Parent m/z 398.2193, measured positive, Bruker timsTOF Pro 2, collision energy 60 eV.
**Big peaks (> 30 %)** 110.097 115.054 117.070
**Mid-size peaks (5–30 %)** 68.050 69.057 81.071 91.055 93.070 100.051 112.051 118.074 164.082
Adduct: [M+H]+
Neutral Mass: 397.2114
Formula: C21H27N5O3
Diagnostic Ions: 91.055 = benzyl/tropylium
Groups: urea, benzene ring, pyrrolidine
Smiles: Cn1c(C2C(C3CC3)CCN2C(=O)NCc2cccc3c2CCOC3)n[nH]c1=O
